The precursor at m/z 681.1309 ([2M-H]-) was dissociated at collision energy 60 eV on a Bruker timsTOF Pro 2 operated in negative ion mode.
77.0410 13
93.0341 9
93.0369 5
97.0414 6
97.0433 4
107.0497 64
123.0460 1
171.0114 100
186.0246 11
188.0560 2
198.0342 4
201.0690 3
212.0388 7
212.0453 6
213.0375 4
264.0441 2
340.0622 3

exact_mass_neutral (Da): 341.0682
Which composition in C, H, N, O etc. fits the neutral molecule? C13H15N3O6S
Which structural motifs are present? carboxylic acid, methoxy, sulfonamide, benzene ring
Q: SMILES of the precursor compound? O(C)c1cc(C(=O)O)ccc1S(=O)(=O)NCCc1nc(C)no1
